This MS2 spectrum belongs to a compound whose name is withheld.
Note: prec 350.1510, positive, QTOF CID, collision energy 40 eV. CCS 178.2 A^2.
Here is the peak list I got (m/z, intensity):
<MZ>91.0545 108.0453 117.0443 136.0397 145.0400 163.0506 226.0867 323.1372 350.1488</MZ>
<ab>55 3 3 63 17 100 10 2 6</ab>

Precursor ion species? [M+H]+. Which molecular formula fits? C20H19N3O3. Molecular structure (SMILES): C(OC(=O)c1ccn2cncc2c1)C1CC(=O)N(Cc2ccccc2)C1.
